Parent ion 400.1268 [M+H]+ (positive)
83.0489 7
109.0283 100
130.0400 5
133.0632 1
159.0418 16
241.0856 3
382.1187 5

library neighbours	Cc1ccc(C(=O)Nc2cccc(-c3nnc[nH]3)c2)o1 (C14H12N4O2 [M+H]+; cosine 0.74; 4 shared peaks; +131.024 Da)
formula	C21H16F3N3O2
smiles	Cc1occc1C(=O)Nc1nn(Cc2ccc(C(F)(F)F)cc2)c2ccccc12
name	NP-G2-044
instrument	Orbitrap ID-X
collision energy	NCE 45%
